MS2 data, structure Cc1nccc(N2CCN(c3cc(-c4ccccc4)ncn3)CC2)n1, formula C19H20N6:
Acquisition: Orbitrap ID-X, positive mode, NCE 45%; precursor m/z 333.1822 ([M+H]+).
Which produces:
136.087 25 C7H10N3+
162.102 54 C9H12N3+
198.102 27 C12H12N3+
224.118 100 C14H14N3+
333.182 8 C19H21N6+
